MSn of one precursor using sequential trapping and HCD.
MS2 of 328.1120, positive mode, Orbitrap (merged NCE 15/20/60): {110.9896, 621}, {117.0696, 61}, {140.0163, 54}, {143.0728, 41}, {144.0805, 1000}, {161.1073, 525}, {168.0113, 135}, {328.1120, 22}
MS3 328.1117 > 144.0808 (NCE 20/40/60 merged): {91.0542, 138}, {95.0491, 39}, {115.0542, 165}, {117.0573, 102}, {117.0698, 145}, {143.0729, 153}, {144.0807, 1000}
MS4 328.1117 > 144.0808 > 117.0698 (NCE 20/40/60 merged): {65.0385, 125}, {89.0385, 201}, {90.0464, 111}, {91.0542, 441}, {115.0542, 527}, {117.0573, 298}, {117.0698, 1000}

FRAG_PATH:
C17H18N3O2S+ -(C7H8N2O2S)-> C10H10N+ -(CHN)-> C9H9+
{"adduct": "[M+H]+", "formula": "C17H17N3O2S", "smiles": "O=C(CNC(=O)c1cccs1)NCCc1c[nH]c2ccccc12"}
